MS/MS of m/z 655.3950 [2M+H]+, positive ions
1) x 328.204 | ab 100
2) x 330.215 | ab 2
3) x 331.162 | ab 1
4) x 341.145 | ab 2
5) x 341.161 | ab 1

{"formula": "C19H25N3O2", "precursor_ion": "C38H51N6O4+", "instrument": "Bruker timsTOF Pro 2", "collision_energy": "20 eV", "ccs": "261.6"}
